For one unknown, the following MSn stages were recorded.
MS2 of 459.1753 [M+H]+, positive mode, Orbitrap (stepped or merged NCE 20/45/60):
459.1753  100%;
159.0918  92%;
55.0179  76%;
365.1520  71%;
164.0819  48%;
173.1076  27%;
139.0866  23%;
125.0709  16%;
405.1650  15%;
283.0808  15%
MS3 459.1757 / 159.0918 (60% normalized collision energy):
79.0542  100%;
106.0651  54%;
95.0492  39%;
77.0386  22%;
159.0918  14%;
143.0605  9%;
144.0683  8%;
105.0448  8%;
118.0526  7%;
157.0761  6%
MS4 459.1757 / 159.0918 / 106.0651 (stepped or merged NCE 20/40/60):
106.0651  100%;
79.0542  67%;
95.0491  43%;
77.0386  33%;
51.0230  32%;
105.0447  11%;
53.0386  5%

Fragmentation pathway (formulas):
C22H22F3N6O2+, minus C12H11F3N4O2 gives C10H11N2+, minus C3H3N gives C7H8N+
Q: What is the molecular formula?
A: C22H21F3N6O2
Q: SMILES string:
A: C=CC(=O)Nc1cc(C)ccc1Nc1nc(Nc2cc(OC)ncc2C)ncc1C(F)(F)F
